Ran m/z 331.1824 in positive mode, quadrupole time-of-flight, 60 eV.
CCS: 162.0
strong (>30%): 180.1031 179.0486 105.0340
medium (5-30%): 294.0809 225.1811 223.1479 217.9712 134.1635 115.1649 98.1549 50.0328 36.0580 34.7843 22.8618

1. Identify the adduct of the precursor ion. [M+H]+
2. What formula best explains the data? C16H24F2N2O3
3. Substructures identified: amide, piperidine
4. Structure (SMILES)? FC(C)(F)C1(C(=O)N2CCC(C3CCC(C(N)=O)O3)CC2)CC1
